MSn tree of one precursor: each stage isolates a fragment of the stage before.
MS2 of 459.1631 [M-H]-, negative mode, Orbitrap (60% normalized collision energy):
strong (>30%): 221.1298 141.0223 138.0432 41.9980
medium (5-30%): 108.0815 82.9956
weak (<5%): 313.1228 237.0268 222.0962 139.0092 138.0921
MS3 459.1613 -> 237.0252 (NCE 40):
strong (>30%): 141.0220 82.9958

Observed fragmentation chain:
C23H28ClN4O2S- -(C12H18N2O2)-> C11H10ClN2S-
formula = C23H29ClN4O2S
smiles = Cc1ncc(Cl)cc1NCc1ccc(C(=O)NC(CC2CCCC2)C(=O)NC2CC2)s1
